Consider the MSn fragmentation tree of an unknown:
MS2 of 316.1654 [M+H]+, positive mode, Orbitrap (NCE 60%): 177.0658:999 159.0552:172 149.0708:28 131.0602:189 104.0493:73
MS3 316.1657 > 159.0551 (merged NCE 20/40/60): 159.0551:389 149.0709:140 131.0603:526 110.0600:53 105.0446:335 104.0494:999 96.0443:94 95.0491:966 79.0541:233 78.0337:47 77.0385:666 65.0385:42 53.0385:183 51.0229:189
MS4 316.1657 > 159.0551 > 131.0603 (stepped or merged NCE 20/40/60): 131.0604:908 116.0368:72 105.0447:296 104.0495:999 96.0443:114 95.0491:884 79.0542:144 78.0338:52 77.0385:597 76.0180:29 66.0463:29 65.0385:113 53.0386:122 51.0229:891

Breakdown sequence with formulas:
C17H22N3O3+ -(C8H15NO2)-> C9H7N2O+ -(CO)-> C8H7N2+
{"formula": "C17H21N3O3", "smiles": "CCOC(=O)C1CCN(C(=O)c2cn3cc(C)ccc3n2)CC1"}
